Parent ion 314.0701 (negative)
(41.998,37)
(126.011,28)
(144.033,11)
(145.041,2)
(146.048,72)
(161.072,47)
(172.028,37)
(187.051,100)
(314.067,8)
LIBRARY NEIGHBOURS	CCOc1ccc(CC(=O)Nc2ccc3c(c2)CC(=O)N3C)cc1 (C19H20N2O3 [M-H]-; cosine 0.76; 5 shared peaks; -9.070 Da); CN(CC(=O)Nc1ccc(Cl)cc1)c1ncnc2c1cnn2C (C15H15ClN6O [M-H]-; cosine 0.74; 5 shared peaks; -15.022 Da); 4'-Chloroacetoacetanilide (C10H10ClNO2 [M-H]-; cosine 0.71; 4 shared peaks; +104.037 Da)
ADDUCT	[M-H]-
NEUTRAL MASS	315.0775
FORMULA	C16H14ClN3O2
GROUPS	lactam, urea, benzene ring, aryl chloride
SMILES	CN1C(=O)Cc2cc(NC(=O)Nc3cccc(Cl)c3)ccc21
INSTRUMENT	Orbitrap ID-X, MSn scans merged into one pseudo-MS2
COLLISION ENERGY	NCE 20/30/40/60 merged
